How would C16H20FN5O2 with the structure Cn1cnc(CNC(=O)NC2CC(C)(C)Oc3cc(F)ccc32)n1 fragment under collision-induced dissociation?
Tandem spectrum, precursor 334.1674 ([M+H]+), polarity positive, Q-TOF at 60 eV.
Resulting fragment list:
96.0564|63% 97.0475|14% 103.0550|14% 109.0455|48%[C7H6F+] 123.0614|19%[C8H8F+] 125.0406|100%[C7H6FO+] 139.0563|12%[C8H8FO+] 149.0408|11%[C9H6FO+] 150.0482|11% 151.0563|21%[C9H8FO+] 164.0642|20% 179.0876|18%[C11H12FO+]
CCS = 180.5
